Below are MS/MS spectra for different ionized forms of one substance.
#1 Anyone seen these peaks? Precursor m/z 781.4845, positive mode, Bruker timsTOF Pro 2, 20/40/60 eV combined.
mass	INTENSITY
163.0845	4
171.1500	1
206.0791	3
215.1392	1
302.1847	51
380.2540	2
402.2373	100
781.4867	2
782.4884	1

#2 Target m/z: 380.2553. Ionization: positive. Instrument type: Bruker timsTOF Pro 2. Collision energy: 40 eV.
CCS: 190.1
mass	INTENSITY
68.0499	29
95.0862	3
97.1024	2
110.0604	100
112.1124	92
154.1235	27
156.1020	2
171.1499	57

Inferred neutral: 379.2476 from 781.4845 as [2M+Na]+, 379.2480 from 380.2553 as [M+H]+
1. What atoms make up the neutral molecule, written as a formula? C20H33N3O4
2. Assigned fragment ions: from the [M+H]+ precursor, 171.1499 C9H19N2O+, 154.1235 C9H16NO+, 112.1124 C7H14N+, 110.0604 C6H8NO+, 68.0499 C4H6N+
3. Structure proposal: Cc1noc(C)c1CN(C)C(=O)C1(NC(=O)OC(C)(C)C)CCC(C)CC1
